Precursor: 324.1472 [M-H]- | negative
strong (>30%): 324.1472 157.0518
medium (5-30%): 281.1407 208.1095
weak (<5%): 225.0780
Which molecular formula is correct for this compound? C17H19N5O2. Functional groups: lactam, pyridine. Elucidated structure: CC(C)(C)N1CC(c2nc(-c3nccc4[nH]ccc34)no2)CC1=O. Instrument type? Bruker timsTOF Pro 2. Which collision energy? 20 eV. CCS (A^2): 187.9.
